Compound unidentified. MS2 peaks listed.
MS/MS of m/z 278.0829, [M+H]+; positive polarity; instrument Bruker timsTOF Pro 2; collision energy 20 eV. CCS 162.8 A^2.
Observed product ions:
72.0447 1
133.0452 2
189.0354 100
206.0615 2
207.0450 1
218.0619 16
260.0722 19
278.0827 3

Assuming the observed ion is [M+H]+, M is 278.0829 - 1.0073 = 277.0756 Da.
Mass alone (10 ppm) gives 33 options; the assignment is C14H12FNO4, error +2.1 ppm, RDBE 9.
Product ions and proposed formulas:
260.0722 C14H11FNO3+, loss of water (H2O)
218.0619 C12H9FNO2+, loss of acetic acid (C2H4O2)
189.0354 C11H6FO2+, loss of C3H7NO2
Which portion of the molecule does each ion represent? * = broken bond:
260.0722 *C(=O)CCNC(=O)c1ccc(-c2ccc(F)cc2)o1
218.0619 *CNC(=O)c1ccc(-c2ccc(F)cc2)o1
189.0354 *C(=O)c1ccc(-c2ccc(F)cc2)o1
Structure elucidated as O=C(O)CCNC(=O)c1ccc(-c2ccc(F)cc2)o1; its formula is C14H12FNO4.
